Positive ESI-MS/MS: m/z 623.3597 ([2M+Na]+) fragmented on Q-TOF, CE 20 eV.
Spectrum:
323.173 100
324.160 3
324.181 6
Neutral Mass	300.1838
Formula	C18H24N2O2
Fragments	323.173 C18H24N2NaO2+
